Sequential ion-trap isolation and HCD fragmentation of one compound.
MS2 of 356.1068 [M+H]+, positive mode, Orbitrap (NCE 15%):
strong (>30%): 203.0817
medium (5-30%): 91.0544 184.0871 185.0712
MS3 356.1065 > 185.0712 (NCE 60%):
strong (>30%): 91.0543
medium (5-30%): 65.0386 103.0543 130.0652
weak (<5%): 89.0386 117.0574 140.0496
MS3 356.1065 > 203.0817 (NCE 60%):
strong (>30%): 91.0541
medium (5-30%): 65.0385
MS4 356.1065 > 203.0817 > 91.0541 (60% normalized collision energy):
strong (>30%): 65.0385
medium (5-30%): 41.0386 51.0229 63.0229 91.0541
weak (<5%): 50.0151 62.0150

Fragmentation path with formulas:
C18H18N3O3S+ -(C7H9NO2S)-> C11H9N2O+
FORMULA	C18H17N3O3S
SMILES	Cc1ccc(S(=O)(=O)NC(=O)c2ccn(Cc3ccccc3)n2)cc1
